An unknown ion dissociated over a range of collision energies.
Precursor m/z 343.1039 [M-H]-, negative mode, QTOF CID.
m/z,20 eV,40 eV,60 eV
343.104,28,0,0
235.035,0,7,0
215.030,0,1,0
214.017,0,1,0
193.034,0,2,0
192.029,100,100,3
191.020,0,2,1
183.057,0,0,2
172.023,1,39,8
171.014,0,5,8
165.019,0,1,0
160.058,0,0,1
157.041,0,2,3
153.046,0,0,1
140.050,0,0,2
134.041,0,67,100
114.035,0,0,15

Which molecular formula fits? C17H17FN4OS. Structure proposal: Cn1nccc1CCNC(=O)c1cnc(Cc2ccccc2F)s1.
